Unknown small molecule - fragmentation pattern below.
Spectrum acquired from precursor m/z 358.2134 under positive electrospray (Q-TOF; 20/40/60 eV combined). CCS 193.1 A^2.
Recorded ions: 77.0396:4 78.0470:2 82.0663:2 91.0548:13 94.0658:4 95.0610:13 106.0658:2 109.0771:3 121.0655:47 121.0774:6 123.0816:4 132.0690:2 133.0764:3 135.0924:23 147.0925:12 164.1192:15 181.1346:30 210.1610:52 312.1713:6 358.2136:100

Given [M+H]+, one obtains M = 358.2134 - 1.0073 = 357.2061 Da.
Mass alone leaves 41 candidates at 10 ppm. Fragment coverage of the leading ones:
C13H27N9OS +0.5 ppm, 100%
C17H28FN3O4 -0.7 ppm, 100%
C20H27N3O3 +2.5 ppm, 100%
C15H28ClN7O +4.9 ppm, 100%
Parsimony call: C20H27N3O3 (+2.5 ppm, RDBE 9) beats C13H27N9OS, which covers the fragments equally but needs more heteroatom kinds.
Breaking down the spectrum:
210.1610 C11H20N3O+, loss of C9H8O2
181.1346 C10H17N2O+, loss of C10H11NO2
164.1192 C9H14N3+, loss of C11H14O3
147.0925 C9H11N2+, loss of C11H17NO3
135.0924 C8H11N2+, loss of C12H17NO3
121.0774 C7H9N2+, loss of C13H19NO3
121.0655 C8H9O+, loss of C12H19N3O2
95.0610 C5H7N2+, loss of C15H21NO3
91.0548 C7H7+, loss of C13H21N3O3; benzyl/tropylium
Substructure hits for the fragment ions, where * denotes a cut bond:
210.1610 *N1CC(COCC)C(c2cnn(C)c2)C1
164.1192 *CC1CN(*)CC1c1cnn(C)c1
121.0655 *Cc1cccc(OC)c1
95.0610 *C(*)c1cnn(C)c1
Hence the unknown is CCOCC1CN(C(=O)Cc2cccc(OC)c2)CC1c1cnn(C)c1, corresponding to C20H27N3O3.
